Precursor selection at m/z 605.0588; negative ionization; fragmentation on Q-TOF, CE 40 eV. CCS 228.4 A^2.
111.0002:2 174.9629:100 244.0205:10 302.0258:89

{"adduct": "[2M-H]-", "formula": "C12H14ClNO4S", "groups": "carboxylic acid, sulfonamide, benzene ring, aryl chloride", "smiles": "c1c(Cl)cccc1S(=O)(=O)N(CC(=O)O)CC1CC1"}
